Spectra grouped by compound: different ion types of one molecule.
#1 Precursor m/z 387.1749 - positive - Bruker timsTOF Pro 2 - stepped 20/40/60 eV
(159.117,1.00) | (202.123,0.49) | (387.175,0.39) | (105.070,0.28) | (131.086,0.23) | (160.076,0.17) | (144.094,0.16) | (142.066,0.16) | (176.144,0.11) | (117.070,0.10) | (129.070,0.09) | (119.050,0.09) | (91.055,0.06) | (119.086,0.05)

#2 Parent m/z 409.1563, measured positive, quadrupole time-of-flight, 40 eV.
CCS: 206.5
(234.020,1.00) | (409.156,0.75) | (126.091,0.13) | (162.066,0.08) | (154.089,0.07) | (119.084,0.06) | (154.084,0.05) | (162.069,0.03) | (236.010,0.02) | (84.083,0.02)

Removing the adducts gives 386.1676 from 387.1749 as [M+H]+, 386.1671 from 409.1563 as [M+Na]+.
formula: C21H26N2O3S
fragments: from the [M+Na]+ precursor, 234.020 C9H9NNaO3S+; 126.091 C7H12NO+
smiles: c1ccc(S(C)(=O)=O)c(CNC(=O)N2CC(c3ccc(C)cc3)CC2C)c1
